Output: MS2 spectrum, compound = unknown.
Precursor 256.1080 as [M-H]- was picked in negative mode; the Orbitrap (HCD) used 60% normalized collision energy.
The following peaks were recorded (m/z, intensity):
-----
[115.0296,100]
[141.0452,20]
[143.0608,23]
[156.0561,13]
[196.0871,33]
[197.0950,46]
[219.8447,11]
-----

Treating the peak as [M-H]- leaves a neutral of 256.1080 + 1.0073 = 257.1153 Da.
8 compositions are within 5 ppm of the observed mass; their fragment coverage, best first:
C7H12FN9O +1.5 ppm, 95%
C14H15N3O2 -4.5 ppm, 95%
C9H15F4N3O +0.6 ppm, 32%
Coverage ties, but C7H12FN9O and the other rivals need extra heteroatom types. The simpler C14H15N3O2 is right (-4.5 ppm; RDBE 9).
Annotated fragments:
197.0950 C12H11N3-, loss of C2H3O2
196.0871 C12H10N3-, loss of C2H4O2
156.0561 C9H6N3-, loss of C5H8O2
Which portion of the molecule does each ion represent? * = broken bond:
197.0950 *c1cc(C2CC2)nc2c1c(C1CC1)nn2*
196.0871 *c1cc(C2CC2)nc2c1c(C1CC1)nn2*
Output: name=3,6-Dicyclopropyl-1-methyl-1H-pyrazolo[3,4-b]pyridine-4-carboxylic acid; formula=C14H15N3O2; smiles=Cn1nc(C2CC2)c2c(C(=O)O)cc(C3CC3)nc21
